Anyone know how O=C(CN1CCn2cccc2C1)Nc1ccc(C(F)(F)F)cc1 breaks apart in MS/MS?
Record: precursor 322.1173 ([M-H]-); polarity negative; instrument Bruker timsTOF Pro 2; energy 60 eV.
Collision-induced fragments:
{"mz_array": [80.0506,100.0194,120.0249,140.0315,160.0378,180.0263,186.0165,200.0319],
 "intensity_array": [0.06,0.10,0.11,0.16,1.00,0.58,0.03,0.34],
 "ann": ["C5H6N-","C7H2N-","C7H3FN-","C7H4F2N-","C7H5F3N-","C9H4F2NO-","",""]}
CCS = 175.7
